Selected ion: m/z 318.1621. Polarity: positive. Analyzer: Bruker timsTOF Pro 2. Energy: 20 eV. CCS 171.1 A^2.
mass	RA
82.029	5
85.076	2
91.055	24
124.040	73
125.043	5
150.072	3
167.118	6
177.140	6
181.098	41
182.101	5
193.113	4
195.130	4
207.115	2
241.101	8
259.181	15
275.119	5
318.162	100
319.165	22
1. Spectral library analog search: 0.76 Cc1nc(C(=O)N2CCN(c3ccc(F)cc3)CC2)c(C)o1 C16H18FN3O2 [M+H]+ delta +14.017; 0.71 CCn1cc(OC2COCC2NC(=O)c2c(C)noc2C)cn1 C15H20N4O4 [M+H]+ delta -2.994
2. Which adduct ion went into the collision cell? [M+H]+
3. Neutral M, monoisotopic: 317.1540
4. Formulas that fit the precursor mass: C17H20FN3O2 (+2.7 ppm), C10H17F2N9O (+7.6 ppm), C11H25ClFN3O4 (+9.7 ppm), C22H20FN (-9.9 ppm); 31 CHNOPSFCl formulas within 10 ppm
5. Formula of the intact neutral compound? C17H20FN3O2
6. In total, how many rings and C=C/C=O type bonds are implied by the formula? 9
7. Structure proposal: c1(C)onc(C)c1C(=O)N1CCCN(c2ccc(F)cc2)CC1
